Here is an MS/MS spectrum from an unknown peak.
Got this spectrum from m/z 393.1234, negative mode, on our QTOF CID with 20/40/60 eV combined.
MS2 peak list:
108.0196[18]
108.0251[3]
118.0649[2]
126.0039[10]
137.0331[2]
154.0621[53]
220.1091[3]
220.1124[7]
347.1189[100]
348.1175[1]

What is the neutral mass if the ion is [M+HCOO]-? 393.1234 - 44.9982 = 348.1252 Da.
Within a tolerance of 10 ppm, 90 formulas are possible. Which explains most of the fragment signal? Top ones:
C19H16F4N2 +0.7 ppm, 100%
C16H20N4O3S -1.2 ppm, 100%
C17H13FN8 +1.4 ppm, 100%
Coverage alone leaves C16H20N4O3S and C19H16F4N2 tied. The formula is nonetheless C16H20N4O3S (-1.2 ppm, RDBE 9).
Subformula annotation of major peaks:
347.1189 C16H19N4O3S-, loss of formic acid from the adduct (CH2O2)
154.0621 C6H8N3O2-, loss of C11H13NO3S
126.0039 C5H4NOS-, loss of C12H17N3O4
108.0196 C4H2N3O-, loss of C13H19NO4S
Fragment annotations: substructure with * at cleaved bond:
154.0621 *n1[nH]cc(C(=O)OCC)c1=N
126.0039 *N(*)C(=O)c1cccs1
108.0196 *C(=O)c1c[nH]n(*)c1=N
These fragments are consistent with ethyl 3-imino-2-[1-(thiophene-2-carbonyl)piperidin-4-yl]-2,3-dihydro-1H-pyrazole-4-carboxylate, C16H20N4O3S (CCOC(=O)c1c[nH]n(C2CCN(C(=O)c3cccs3)CC2)c1=N).
